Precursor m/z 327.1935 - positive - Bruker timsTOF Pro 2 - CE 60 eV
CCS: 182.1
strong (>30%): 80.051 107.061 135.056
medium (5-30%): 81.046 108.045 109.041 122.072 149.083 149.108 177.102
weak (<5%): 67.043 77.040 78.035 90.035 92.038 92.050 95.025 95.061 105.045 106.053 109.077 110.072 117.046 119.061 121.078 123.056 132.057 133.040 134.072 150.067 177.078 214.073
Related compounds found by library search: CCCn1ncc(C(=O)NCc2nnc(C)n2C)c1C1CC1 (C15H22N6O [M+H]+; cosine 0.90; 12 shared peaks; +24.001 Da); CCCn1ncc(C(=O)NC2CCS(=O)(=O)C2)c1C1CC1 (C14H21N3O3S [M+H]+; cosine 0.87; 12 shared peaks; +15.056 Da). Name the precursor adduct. [M+H]+. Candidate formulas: C17H22N6O (+2.2 ppm), C15H32FO2PS (+5.4 ppm), C12H28FN4O3P (-6.4 ppm), C13H28ClFN4O2 (-6.9 ppm); 33 CHNOPSFCl formulas within 10 ppm. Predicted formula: C17H22N6O. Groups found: amide, pyrazole, pyrimidine. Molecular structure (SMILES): CCCn1ncc(C(=O)N2CCc3nc(N)ncc3C2)c1C1CC1.
